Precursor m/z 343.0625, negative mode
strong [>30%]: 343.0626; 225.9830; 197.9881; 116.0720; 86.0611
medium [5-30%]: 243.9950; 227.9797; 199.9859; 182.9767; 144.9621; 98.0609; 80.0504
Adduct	[M-H]-
Formula	C15H18Cl2N2O3
Precursor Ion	C15H17Cl2N2O3-
Fragments	225.9830 C10H6Cl2NO-, 197.9881 C9H6Cl2N-, 182.9767 C9H5Cl2-, 144.9621 C6H3Cl2-, 116.0720 C5H10NO2-, 98.0609 C5H8NO-, 86.0611 C4H8NO-, 80.0504 C5H6N-
Smiles	O=C(NC1CCc2c1ccc(Cl)c2Cl)N1CCOC(CO)C1
Instrument	Bruker timsTOF Pro 2
Collision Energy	stepped 20/40/60 eV
Ccs	176.1
